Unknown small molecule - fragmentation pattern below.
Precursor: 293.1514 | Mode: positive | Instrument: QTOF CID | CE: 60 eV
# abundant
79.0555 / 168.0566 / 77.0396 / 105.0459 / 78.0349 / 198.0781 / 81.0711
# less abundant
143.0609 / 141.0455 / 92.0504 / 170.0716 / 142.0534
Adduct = [M+H]+
Neutral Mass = 292.1436
Fragments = 198.0781 C10H8N5+; 81.0711 C6H9+; 79.0555 C6H7+; 78.0349 C5H4N+; 77.0396 C6H5+
Formula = C16H16N6
Groups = aniline nitrogen; pyridine
Smiles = C(=CC1CC1)CNc1ccc2nnc(-c3ccccn3)n2n1
